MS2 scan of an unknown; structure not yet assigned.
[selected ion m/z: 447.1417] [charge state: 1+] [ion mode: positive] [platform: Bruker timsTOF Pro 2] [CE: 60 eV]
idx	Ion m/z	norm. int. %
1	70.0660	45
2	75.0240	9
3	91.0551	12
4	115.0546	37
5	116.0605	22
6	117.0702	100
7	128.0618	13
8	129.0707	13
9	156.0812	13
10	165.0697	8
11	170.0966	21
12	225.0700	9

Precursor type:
[M+H]+
Composition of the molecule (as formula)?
C22H26N2O4S2
Inferred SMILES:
C=CCN(C1CCc2ccccc21)S(=O)(=O)c1ccc(S(=O)(=O)N2CCCC2)cc1
